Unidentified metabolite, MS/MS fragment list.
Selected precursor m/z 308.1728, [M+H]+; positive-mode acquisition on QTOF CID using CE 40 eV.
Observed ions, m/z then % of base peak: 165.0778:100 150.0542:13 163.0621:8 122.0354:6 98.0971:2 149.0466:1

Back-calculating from [M+H]+, 308.1728 - 1.0073 yields a neutral mass of 307.1655 Da.
Elemental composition C14H21N5O3 (+3.5 ppm, RDBE 7), picked from 16 formulas within 10 ppm.
How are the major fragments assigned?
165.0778 C7H9N4O+, loss of C7H13NO2
163.0621 C7H7N4O+, loss of C7H15NO2
150.0542 C8H8NO2+, loss of C6H14N4O
122.0354 C5H4N3O+, loss of C9H18N2O2
Annotation: CC1CC(C(=O)O)CN(C(=O)Nc2cnc(N(C)C)nc2)C1, C14H21N5O3
